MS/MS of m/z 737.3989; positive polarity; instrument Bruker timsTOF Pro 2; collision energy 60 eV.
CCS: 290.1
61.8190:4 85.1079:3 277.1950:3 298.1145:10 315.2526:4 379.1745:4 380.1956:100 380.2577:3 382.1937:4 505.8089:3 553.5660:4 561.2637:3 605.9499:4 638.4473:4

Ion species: [2M+Na]+
Molecular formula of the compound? C20H27N3O3
Assign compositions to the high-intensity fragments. 380.1956 C20H27N3NaO3+
